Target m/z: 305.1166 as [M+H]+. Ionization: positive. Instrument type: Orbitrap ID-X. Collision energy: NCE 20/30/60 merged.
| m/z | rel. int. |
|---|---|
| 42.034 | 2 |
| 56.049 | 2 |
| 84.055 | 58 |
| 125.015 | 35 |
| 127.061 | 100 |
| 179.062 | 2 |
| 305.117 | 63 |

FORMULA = C15H17ClN4O
FRAGMENTS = 127.061 C4H7N4O+; 125.015 C7H6Cl+; 84.055 C3H6N3+
SMILES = C(=O)(NC(c1ccc(Cl)cc1)C1CCC1)c1cnnn1C
